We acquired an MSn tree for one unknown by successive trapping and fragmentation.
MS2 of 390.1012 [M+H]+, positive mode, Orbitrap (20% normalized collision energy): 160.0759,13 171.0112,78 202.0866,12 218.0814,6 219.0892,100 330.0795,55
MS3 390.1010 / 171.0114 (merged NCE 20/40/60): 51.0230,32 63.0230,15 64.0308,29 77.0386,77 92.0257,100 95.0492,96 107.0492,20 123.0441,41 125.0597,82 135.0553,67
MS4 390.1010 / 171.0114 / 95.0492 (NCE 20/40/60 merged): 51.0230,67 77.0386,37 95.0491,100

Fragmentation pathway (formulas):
C19H20NO6S+, minus C12H13NO3 gives C7H7O3S+, minus CO2S gives C6H7O+
{"formula": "C19H19NO6S", "smiles": "COc1ccc(S(=O)(=O)n2cc(CCC(=O)O)c3cc(OC)ccc32)cc1", "name": "Indeglitazar"}
